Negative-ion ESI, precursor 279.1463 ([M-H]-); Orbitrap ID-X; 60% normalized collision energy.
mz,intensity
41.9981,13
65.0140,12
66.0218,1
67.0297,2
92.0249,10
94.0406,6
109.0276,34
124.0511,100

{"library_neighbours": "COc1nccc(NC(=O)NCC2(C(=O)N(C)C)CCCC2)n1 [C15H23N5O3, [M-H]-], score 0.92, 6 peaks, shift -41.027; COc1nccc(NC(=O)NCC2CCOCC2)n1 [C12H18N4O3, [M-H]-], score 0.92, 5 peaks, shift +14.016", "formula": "C13H20N4O3", "fragments": "124.0511 C5H6N3O-, 109.0276 C4H3N3O-, 41.9981 CNO-", "diagnostic_ions": "41.9981 = cyanate", "groups": "methoxy; urea; pyrimidine", "smiles": "c1(NC(=O)NC2CCOC(C)(C)C2)ccnc(OC)n1"}
